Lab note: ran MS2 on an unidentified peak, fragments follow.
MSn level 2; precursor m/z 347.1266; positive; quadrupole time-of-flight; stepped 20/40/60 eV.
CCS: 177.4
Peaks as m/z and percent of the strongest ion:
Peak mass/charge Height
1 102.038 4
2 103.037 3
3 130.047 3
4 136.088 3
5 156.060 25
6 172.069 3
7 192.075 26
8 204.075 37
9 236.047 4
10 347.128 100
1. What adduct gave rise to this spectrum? [M+H]+
2. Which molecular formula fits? C13H17F3N6S
3. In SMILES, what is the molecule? CC(C)c1nsc(NCc2nnc3n2CCC(C(F)(F)F)C3)n1
